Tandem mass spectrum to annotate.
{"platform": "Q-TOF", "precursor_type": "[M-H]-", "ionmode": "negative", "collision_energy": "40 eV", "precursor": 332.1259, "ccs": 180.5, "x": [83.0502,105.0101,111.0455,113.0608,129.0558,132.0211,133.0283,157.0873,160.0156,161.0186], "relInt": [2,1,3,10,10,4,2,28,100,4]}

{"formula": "C16H19N3O5", "smiles": "CCOC(=O)C1(C(=O)Nc2cnc3onc(C)c3c2)CCOCC1"}
